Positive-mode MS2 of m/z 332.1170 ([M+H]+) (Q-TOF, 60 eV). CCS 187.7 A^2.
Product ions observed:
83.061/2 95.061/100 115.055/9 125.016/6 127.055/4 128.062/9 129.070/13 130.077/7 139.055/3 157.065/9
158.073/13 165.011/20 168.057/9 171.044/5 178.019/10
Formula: C17H18ClN3O2
Smiles: Cc1[nH]cnc1CNC(=O)C1CC12CCOc1ccc(Cl)cc12
